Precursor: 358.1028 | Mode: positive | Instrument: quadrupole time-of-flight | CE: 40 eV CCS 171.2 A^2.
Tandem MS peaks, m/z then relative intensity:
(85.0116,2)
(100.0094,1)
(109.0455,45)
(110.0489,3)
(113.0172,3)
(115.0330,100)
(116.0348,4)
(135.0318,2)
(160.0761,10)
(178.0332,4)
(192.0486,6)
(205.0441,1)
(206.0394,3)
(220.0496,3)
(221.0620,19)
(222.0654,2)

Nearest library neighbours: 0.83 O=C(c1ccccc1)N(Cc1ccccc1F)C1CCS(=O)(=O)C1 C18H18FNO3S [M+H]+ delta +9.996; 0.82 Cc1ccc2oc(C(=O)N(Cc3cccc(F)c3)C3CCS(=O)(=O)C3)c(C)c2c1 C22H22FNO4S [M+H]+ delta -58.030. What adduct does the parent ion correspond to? [M+H]+. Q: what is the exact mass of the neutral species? 357.0947. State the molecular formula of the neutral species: C18H16FN3O2S. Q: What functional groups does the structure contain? amide; benzene ring; aryl fluoride. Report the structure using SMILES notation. CCc1nnsc1C(=O)Nc1cccc(OCc2ccc(F)cc2)c1. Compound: 4-ethyl-N-{3-[(4-fluorophenyl)methoxy]phenyl}-1,2,3-thiadiazole-5-carboxamide.
